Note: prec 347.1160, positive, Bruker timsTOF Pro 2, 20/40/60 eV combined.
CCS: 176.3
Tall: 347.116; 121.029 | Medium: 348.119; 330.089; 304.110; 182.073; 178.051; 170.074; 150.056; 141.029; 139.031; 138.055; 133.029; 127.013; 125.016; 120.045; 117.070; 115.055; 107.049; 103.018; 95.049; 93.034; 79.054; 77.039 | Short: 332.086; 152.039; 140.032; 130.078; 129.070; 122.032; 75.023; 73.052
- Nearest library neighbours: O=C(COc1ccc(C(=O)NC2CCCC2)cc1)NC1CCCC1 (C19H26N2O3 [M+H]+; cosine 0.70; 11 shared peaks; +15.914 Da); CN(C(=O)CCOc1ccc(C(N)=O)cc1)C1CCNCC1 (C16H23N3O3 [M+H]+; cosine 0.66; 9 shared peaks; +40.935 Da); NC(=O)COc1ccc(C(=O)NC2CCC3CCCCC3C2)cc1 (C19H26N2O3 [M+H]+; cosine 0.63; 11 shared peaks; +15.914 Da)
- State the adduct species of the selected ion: [M+H]+
- Elemental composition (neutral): C18H19ClN2O3
- Ion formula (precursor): C18H20ClN2O3+
- Connectivity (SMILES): c1(OCC(=O)NCCCc2ccc(Cl)cc2)ccc(C(N)=O)cc1
